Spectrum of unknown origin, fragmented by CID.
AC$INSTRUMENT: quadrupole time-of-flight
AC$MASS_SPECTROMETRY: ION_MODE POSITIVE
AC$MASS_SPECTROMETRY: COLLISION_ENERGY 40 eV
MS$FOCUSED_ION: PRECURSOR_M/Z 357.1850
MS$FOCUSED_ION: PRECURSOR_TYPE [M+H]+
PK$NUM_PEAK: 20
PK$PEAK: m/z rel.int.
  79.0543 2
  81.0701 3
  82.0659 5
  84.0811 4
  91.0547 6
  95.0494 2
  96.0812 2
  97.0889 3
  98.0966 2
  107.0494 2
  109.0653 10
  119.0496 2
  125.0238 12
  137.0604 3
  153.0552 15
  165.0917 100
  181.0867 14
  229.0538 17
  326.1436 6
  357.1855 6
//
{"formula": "C17H28N2O4S", "smiles": "c1c(S(=O)(=O)N2CCCC(CNC)C2)ccc(OCC)c1OCC"}
